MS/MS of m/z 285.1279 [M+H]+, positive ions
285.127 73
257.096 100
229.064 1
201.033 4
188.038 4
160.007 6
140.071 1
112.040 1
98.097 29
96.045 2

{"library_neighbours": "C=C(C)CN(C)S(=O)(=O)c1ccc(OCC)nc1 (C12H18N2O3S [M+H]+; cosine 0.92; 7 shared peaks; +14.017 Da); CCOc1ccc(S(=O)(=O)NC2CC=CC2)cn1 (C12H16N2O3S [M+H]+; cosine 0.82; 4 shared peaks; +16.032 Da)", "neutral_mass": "284.1195", "candidate_formulas": "C13H20N2O3S (+4.1 ppm), C9H20N2O8 (-4.7 ppm), C10H24N2O3S2 (-7.8 ppm), C10H16N6O4 (-9.4 ppm), C15H21ClO3 (+9.5 ppm); 29 CHNOPSFCl formulas within 10 ppm", "formula": "C13H20N2O3S", "precursor_ion": "C13H21N2O3S+", "fragments": "257.096 C11H17N2O3S+; 201.033 C7H9N2O3S+; 188.038 C7H10NO3S+; 160.007 C5H6NO3S+; 98.097 C6H12N+", "neutral_losses": "C2H4 (ethylene) to 257.096", "groups": "sulfonamide, pyridine", "name": "6-ethoxy-N-ethyl-N-(2-methylprop-2-en-1-yl)pyridine-3-sulfonamide", "smiles": "C=C(C)CN(CC)S(=O)(=O)c1ccc(OCC)nc1", "instrument": "Bruker timsTOF Pro 2", "collision_energy": "20 eV"}
